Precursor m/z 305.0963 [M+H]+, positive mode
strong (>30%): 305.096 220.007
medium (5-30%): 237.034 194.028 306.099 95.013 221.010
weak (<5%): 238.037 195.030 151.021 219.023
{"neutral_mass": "304.0882", "candidate_formulas": "C12H23ClF2S2 (-2.5 ppm), C15H16N2O3S (+2.8 ppm), C12H14F2N2O5 (+6.4 ppm), C17H14F2O3 (-6.8 ppm); 59 CHNOPSFCl formulas within 10 ppm", "formula": "C15H16N2O3S", "name": "N-{5-[(cyclobutylmethyl)carbamoyl]thiophen-2-yl}furan-2-carboxamide", "smiles": "O=C(Nc1ccc(C(=O)NCC2CCC2)s1)c1ccco1", "instrument": "Bruker timsTOF Pro 2", "collision_energy": "20 eV", "ccs": "175.2"}
